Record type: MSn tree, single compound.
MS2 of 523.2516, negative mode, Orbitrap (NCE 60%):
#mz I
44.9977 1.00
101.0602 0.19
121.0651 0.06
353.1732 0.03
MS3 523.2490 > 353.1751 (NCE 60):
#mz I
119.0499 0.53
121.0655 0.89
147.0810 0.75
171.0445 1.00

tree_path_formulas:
C28H37F2O7- -(C6H12F2O3)-> C22H25O4-
Adduct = [M+HCOO]-
Formula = C27H36F2O5
Class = Lipids and lipid-like molecules > Steroids and steroid derivatives > Pregnane steroids
Name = diflucortolone valerate
Smiles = CCCCC(=O)OCC(=O)C1C(C)CC2C3CC(F)C4=CC(=O)C=CC4(C)C3(F)C(O)CC21C
